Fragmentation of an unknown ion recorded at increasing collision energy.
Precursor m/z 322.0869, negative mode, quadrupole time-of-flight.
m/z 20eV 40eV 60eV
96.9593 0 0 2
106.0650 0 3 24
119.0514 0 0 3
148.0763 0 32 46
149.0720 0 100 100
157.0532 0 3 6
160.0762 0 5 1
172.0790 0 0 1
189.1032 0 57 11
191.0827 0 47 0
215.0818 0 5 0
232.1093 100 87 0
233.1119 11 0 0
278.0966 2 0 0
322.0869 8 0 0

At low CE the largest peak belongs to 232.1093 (C12H14N3O2-); by high CE, 149.0720 (C8H9N2O-) is largest.
adduct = [M-H]-
fragments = 232.1093 C12H14N3O2-, 191.0827 C10H11N2O2-, 189.1032 C11H13N2O-, 149.0720 C8H9N2O-, 148.0763 C9H10NO-, 106.0650 C7H8N-
formula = C14H17N3O4S
smiles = NC(=O)NCc1ccc(C(=O)NC2(C(=O)O)CCSC2)cc1
name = 3-{4-[(carbamoylamino)methyl]benzamido}thiolane-3-carboxylic acid
